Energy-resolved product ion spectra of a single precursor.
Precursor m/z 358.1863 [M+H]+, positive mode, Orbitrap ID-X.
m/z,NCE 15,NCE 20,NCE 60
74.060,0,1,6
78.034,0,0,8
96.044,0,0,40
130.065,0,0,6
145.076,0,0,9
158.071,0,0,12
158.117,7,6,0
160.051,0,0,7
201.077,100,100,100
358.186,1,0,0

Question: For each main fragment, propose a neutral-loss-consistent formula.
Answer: 201.077 C10H9N4O+, 158.071 C9H8N3+, 96.044 C5H6NO+
Question: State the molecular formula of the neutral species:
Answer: C18H23N5O3
Question: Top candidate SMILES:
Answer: C1COCC2(C1)CN(C(=O)Nc1cc(C)nn1-c1ccccn1)CCO2
